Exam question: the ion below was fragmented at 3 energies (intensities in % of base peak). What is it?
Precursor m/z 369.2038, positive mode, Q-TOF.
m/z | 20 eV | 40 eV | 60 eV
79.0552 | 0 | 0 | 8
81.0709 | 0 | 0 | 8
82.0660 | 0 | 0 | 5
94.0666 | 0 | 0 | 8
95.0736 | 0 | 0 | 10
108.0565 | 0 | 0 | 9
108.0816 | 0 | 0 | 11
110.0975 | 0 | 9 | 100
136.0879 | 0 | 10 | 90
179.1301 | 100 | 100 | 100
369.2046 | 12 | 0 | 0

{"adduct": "[M+H]+", "fragments": "179.1301 C9H15N4+, 136.0879 C7H10N3+, 110.0975 C7H12N+, 108.0816 C7H10N+, 95.0736 C6H9N+", "formula": "C19H24N6O2", "smiles": "COc1cc(-c2noc(CN3CCCC(Cn4cncn4)C3)n2)ccc1C", "name": "1-{[3-(3-methoxy-4-methylphenyl)-1,2,4-oxadiazol-5-yl]methyl}-3-[(1H-1,2,4-triazol-1-yl)methyl]piperidine"}
